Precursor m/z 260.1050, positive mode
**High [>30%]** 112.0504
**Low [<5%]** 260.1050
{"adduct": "[M+H]+", "neutral_mass": "259.0968", "formula": "C10H14FN3O4", "fragments": "112.0504 C4H6N3O+", "smiles": "CC1(F)C(O)C(CO)OC1n1ccc(N)nc1=O", "instrument": "Orbitrap ID-X", "collision_energy": "NCE 15%"}
